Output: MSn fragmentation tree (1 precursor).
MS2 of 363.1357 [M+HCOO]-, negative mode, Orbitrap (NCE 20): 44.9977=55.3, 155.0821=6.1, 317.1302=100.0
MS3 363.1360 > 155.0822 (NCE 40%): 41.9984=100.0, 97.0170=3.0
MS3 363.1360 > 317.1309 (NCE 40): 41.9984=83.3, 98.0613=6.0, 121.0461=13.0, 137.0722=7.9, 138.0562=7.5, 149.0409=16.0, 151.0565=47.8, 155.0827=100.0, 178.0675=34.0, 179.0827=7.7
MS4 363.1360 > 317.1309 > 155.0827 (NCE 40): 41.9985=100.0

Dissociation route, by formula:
C18H20FN2O5- -(C11H9FO3)-> C7H11N2O2-
C18H20FN2O5- -(CH2O2)-> C17H18FN2O3- -(C10H7FO)-> C7H11N2O2-
1. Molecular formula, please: C17H19FN2O3
2. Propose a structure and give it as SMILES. C1(C(=O)NCc2oc3ccc(F)cc3c2C)CCN(C)C(=O)C1
